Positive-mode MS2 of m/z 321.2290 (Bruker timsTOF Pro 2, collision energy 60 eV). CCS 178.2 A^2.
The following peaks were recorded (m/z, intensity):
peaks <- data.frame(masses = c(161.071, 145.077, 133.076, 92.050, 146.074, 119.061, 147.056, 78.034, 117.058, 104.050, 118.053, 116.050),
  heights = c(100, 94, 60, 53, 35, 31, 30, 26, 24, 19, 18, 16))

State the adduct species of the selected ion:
[M+H]+
Neutral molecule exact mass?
320.2212
Looking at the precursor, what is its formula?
C17H29N4O2+
Major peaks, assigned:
161.071 C9H9N2O+; 147.056 C8H7N2O+; 145.077 C9H9N2+; 133.076 C8H9N2+; 119.061 C7H7N2+
Which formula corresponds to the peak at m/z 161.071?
C9H9N2O+
Precursor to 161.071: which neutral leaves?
C8H20N2O
What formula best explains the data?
C17H28N4O2
In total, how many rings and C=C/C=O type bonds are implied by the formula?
6
Substructures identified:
amide, tertiary amine, aniline nitrogen, pyridine, morpholine
SMILES:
CCN(CC)C(C)CNC(=O)c1cccnc1N1CCOCC1
